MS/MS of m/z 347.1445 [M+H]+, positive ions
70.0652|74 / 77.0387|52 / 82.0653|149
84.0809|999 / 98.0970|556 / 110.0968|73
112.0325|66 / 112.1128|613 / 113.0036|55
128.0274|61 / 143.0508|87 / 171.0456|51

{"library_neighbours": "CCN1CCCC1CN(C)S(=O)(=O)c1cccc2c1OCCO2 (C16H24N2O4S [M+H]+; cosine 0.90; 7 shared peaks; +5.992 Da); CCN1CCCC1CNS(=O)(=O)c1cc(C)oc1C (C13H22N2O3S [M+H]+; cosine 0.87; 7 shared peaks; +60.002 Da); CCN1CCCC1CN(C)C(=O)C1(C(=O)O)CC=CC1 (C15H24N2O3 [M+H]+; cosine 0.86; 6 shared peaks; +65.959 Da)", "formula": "C15H23FN2O4S", "precursor_ion": "C15H24FN2O4S+", "smiles": "CCN1CCCC1CNS(=O)(=O)c1cc(OC)c(OC)cc1F", "instrument": "Bruker timsTOF Pro 2", "collision_energy": "60 eV", "ccs": "178.4"}
